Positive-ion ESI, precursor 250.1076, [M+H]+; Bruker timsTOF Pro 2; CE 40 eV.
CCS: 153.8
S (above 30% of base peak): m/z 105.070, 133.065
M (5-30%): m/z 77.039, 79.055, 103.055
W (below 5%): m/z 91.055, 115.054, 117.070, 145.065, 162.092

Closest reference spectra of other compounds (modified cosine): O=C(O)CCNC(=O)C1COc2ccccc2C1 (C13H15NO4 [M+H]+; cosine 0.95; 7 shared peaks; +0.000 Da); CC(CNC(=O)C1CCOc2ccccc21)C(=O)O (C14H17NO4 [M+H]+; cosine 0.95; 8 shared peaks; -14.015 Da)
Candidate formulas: C13H15NO4 (+0.9 ppm), C14H11N5 (-4.5 ppm), C8H15F4NO3 (+6.1 ppm), C14H16FNS (+6.3 ppm), C11H20FNS2 (-7.2 ppm); 10 CHNOPSFCl formulas within 10 ppm
Top-ranked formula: C13H15NO4
Formula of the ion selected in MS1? C13H16NO4+
Note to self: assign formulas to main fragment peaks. 145.065 C10H9O+, 133.065 C9H9O+, 115.054 C9H7+, 105.070 C8H9+, 103.055 C8H7+, 79.055 C6H7+, 77.039 C6H5+
Identify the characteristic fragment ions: 77.039 = phenyl
Connectivity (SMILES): c1ccc2c(c1)C(C(=O)NCCC(=O)O)CCO2
